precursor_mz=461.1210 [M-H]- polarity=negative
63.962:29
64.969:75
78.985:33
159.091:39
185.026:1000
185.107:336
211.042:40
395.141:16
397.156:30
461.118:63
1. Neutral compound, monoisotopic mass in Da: 462.1283
2. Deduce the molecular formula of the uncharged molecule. C22H26N2O5S2
3. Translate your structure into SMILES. COc1ccc(S(=O)(=O)C2CS(=O)(=O)CC2NCCc2c[nH]c3ccccc23)cc1C
4. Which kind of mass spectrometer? Orbitrap ID-X
5. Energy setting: NCE 20%
